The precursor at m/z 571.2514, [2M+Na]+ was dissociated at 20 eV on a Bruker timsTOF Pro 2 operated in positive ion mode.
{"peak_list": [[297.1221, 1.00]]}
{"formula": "C15H18N2O3", "precursor_ion": "C30H36N4NaO6+", "fragments": "297.1221 C15H18N2NaO3+"}
